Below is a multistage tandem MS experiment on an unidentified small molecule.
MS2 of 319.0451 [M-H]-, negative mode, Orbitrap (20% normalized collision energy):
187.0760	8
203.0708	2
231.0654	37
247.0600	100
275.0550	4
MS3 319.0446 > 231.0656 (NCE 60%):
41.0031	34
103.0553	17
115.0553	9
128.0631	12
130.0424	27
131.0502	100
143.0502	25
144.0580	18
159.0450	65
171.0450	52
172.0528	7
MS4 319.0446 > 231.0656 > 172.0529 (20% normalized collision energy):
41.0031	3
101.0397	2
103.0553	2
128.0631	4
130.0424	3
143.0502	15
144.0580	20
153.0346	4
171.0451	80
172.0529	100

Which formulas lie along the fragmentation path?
C15H11O8- -(C2O4)-> C13H11O4-
Neutral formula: C15H12O8
Into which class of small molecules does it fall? Benzenoids > Benzene and substituted derivatives > Benzoic acids and derivatives
Which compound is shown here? alternarian acid
Please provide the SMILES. c1c(OC)cc(O)c(C(=O)O)c1-c1c(C)cc(C(=O)O)oc1=O
